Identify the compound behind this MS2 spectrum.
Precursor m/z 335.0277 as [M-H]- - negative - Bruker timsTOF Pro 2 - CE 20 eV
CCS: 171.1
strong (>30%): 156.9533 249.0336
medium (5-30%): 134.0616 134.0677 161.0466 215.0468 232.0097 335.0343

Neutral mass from [M-H]-: 335.0277 + 1.0073 = 336.0350 Da.
Only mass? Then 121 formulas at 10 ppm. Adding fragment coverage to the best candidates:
C13H12N4O3S2 -0.3 ppm, 100%
C8H13ClN8OS2 +2.2 ppm, 100%
C10H13N2O9P -2.6 ppm, 100%
Tied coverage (C13H12N4O3S2 / C10H13N2O9P). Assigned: C13H12N4O3S2 | -0.3 ppm | RDBE 10
Fragment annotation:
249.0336 C11H9N2O3S-, loss of C2H2N2S
156.9533 C4HN2OS2-, loss of C9H10N2O2
134.0616 C8H8NO-, loss of C5H3N3O2S2
Hence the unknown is NC(=O)C1CN(C(=O)CSc2nncs2)c2ccccc2O1, corresponding to C13H12N4O3S2.
